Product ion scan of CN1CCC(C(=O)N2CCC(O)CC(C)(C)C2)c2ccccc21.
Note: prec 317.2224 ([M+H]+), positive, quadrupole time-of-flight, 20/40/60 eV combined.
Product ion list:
strong (>30%): 146.0972 [C10H12N+] 317.2236 [C19H29N2O2+]
medium (5-30%): 117.0580 [C8H7N+] 118.0656 [C8H8N+] 130.0658 [C9H8N+] 131.0734 [C9H9N+] 132.0811 [C9H10N+] 174.0919 [C11H12NO+]
